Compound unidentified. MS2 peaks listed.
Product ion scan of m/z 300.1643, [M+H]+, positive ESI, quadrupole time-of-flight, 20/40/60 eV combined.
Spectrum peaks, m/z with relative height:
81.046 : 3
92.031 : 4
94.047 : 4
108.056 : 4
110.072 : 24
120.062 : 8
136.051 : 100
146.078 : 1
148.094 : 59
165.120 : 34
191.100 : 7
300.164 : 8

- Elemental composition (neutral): C13H19F2N5O
- Connectivity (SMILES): Cc1nnccc1NC(=O)NCC1CCCN1CC(F)F
